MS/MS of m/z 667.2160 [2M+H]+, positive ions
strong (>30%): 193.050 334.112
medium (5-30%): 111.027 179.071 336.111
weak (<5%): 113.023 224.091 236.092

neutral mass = 333.1035
formula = C17H19NO4S
fragments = 334.112 C17H20NO4S+, 193.050 C10H9O4+, 179.071 C10H11O3+
groups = amide, methoxy, benzene ring, thiophene
name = 8-methoxy-N-methyl-N-[(3-methylthiophen-2-yl)methyl]-2,3-dihydro-1,4-benzodioxine-6-carboxamide
smiles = COc1cc(C(=O)N(C)Cc2sccc2C)cc2c1OCCO2
instrument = Bruker timsTOF Pro 2
collision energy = 20/40/60 eV combined
ccs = 248.3
